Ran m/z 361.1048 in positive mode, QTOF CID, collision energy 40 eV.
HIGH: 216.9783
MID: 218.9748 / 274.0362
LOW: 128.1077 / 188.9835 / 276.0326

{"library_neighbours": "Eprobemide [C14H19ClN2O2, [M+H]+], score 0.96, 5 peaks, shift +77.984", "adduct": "[M+H]+", "candidate_formulas": "C18H20N2O2S2 (+2.5 ppm), C15H22ClN2O4P (-8.5 ppm), C12H16F4N2O6 (+8.5 ppm), C16H22Cl2N2O3 (-9.0 ppm); 122 CHNOPSFCl formulas within 10 ppm", "formula": "C18H20N2O2S2", "precursor_ion": "C18H21N2O2S2+", "rdbe": "10", "smiles": "O=C(NCCCN1CCOCC1)c1cc2sc3ccccc3c2s1"}
